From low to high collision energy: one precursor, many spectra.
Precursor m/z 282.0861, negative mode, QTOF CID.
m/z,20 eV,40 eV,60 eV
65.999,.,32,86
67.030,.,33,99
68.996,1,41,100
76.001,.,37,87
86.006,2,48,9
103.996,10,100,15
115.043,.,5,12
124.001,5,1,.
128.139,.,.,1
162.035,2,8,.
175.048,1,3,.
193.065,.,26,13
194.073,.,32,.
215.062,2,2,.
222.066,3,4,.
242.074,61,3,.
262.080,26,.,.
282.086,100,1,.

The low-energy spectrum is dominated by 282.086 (C13H11F3N3O-), the high-energy spectrum by 68.996 (CF3-).
{"adduct": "[M-H]-", "fragments": "262.080 C13H10F2N3O-, 242.074 C13H9FN3O-, 194.073 C12H8N3-, 115.043 C8H5N-, 103.996 C3F2NO-, 86.006 C3HFNO-, 76.001 C2F2N-, 68.996 CF3-", "formula": "C13H12F3N3O", "smiles": "C(NC(=O)c1ccc(Cn2cccn2)cc1)C(F)(F)F"}
